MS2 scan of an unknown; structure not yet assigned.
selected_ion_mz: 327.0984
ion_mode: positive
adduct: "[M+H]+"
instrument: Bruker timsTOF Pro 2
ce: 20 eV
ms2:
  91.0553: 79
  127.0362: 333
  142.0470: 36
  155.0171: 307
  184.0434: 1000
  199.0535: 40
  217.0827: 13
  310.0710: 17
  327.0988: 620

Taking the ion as [M+H]+, the neutral mass is 327.0984 - 1.0073 = 326.0911 Da.
76 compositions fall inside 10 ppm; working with C15H16F2N2O2S (+3.3 ppm; RDBE 8).
Explaining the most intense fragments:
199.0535 C8H11N2O2S+, loss of C7H6F2
184.0434 C8H10NO2S+, loss of C7H7F2N
155.0171 C7H7O2S+, loss of C8H10F2N2
142.0470 C7H6F2N+, loss of C8H11NO2S
127.0362 C7H5F2+, loss of C8H12N2O2S
Matched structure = 3-({[(2,5-difluorophenyl)methyl]amino}methyl)-N-methylbenzene-1-sulfonamide, C15H16F2N2O2S, CNS(=O)(=O)c1cccc(CNCc2cc(F)ccc2F)c1
